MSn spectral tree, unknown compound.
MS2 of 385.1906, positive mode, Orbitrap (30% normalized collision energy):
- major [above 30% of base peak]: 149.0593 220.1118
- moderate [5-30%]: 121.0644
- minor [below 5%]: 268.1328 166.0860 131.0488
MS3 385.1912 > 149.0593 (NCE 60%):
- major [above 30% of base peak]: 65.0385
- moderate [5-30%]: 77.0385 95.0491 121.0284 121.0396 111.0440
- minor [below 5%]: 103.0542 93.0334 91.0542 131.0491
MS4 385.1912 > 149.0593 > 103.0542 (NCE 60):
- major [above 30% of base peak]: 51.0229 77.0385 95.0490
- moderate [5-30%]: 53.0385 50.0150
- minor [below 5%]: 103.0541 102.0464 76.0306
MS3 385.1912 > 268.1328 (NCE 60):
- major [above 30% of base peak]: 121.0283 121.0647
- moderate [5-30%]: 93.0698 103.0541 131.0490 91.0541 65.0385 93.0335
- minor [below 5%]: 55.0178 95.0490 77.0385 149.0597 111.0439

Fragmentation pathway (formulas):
C25H25N2O2+ -(C16H16N2)-> C9H9O2+ -(CH2O2)-> C8H7+
C25H25N2O2+ -(C8H7N)-> C17H18NO2+
Question: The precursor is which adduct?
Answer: [M+H]+
Question: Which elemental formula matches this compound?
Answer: C25H24N2O2
Question: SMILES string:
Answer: CCOc1ccccc1C(=O)NCC(c1ccccc1)c1c[nH]c2ccccc12
